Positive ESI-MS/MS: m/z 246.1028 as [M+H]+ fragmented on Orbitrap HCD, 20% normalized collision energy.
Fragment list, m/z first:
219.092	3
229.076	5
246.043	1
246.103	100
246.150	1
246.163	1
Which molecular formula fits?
C16H11N3
Write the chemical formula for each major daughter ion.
229.076 C16H9N2+; 219.092 C15H11N2+
Neutral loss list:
H3N (ammonia) to 229.076, CHN (hydrogen cyanide) to 219.092
Compound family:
Indoles and derivatives / Indoles
Which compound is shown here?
Paprotrain
Proposed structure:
N#CC(=Cc1cccnc1)c1c[nH]c2ccccc12
